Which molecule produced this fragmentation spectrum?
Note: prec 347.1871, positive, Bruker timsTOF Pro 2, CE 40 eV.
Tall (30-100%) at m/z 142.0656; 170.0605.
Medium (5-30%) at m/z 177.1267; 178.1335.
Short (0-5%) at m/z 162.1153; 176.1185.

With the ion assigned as [M+H]+, the free molecule has mass 347.1871 - 1.0073 = 346.1798.
Mass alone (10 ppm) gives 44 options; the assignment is C21H22N4O, error +1.3 ppm, RDBE 13.
Top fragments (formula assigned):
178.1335 C10H16N3+, loss of C11H7NO
170.0605 C11H8NO+, loss of C10H15N3
162.1153 C10H14N2+, loss of C11H9N2O
142.0656 C10H8N+, loss of C11H15N3O
Compound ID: N-{[2-(pyrrolidin-1-yl)pyridin-4-yl]methyl}-2-(quinolin-8-yl)acetamide; molecular formula C21H22N4O; SMILES c1ccc2cccnc2c1CC(=O)NCc1ccnc(N2CCCC2)c1
